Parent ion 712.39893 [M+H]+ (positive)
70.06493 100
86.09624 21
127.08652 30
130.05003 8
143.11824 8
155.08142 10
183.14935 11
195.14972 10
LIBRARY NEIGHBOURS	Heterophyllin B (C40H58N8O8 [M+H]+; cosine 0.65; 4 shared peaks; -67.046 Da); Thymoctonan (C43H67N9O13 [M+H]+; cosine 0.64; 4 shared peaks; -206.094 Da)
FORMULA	C31H53N9O10
FRAGMENTS	195.14972 C11H19N2O+; 183.14935 C10H19N2O+; 155.08142 C7H11N2O2+; 143.11824 C7H15N2O+; 130.05003 C5H8NO3+; 127.08652 C6H11N2O+; 86.09624 C5H12N+; 70.06493 C4H8N+
SMILES	C(NC(=O)C(CC(C)C)NC(=O)C1CCCN1C(=O)CN)C(=O)NC(C(=O)NC(C)C(=O)NCC(=O)NC(CCC(N)=O)C(=O)O)C(C)CC
NAME	Gplgiagq
INSTRUMENT	Orbitrap ID-X
COLLISION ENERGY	60% (normalized)
